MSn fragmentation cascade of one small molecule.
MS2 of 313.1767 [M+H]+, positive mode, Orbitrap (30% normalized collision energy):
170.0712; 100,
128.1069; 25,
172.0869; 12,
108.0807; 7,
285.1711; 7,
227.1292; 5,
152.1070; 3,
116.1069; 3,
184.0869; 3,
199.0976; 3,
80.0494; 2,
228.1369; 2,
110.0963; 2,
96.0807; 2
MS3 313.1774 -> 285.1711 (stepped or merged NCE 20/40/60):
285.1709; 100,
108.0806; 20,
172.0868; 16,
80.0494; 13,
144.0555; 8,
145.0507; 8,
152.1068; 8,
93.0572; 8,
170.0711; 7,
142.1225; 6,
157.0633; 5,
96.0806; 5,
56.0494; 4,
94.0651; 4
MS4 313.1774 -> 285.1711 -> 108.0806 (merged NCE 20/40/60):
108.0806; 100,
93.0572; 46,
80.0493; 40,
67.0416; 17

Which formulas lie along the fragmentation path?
C16H21N6O+ -(N2)-> C16H21N4O+ -(C9H11N3O)-> C7H10N+
- Determine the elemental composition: C16H20N6O
- What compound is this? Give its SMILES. C(c1cn(-c2ccc3nc[nH]c3c2)nn1)N1CC(C)OC(C)C1
